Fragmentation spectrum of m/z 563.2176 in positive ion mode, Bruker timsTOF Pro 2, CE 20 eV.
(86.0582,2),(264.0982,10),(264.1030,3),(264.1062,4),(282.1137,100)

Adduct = [2M+H]+
Formula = C14H16FNO4
Fragments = 282.1137 C14H17FNO4+
Groups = carboxylic acid; amide; benzene ring; morpholine; aryl fluoride
Smiles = Cc1cc(C(=O)N2CCOCC2CC(=O)O)ccc1F
